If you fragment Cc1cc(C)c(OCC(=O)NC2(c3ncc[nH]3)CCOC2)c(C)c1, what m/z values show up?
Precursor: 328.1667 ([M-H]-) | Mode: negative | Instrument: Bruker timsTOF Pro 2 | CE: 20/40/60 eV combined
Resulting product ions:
107.062:159 134.097:340 135.071:999 136.085:29 144.081:33 192.077:107 192.103:521 328.167:138
